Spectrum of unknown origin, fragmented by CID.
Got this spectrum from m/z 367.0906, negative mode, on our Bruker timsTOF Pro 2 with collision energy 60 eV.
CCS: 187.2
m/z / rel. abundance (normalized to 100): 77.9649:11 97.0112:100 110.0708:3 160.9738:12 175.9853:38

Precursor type [M-H]-; M(neutral) = 367.0906 + 1.0073 = 368.0979 Da.
Neutral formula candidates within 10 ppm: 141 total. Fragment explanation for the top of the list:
C15H20N4O3S2 +0.5 ppm, 100%
C13H22FN2O5PS +2.1 ppm, 98%
C12H21FN4O4S2 -2.6 ppm, 100%
Coverage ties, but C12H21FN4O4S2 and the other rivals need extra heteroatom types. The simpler C15H20N4O3S2 is right (+0.5 ppm; RDBE 8).
Given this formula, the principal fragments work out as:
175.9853 C5H6NO2S2-, loss of C10H13N3O
160.9738 C5H5O2S2-, loss of C10H14N4O
110.0708 C5H8N3-, loss of C10H11NO3S2
97.0112 C5H5S-, loss of C10H14N4O3S
77.9649 NO2S-, loss of C15H19N3OS
The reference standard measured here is N-[1-(1,3-dimethyl-1H-pyrazol-5-yl)-2-oxopiperidin-3-yl]-5-methylthiophene-2-sulfonamide, C15H20N4O3S2, Cc1cc(N2CCCC(NS(=O)(=O)c3ccc(C)s3)C2=O)n(C)n1.
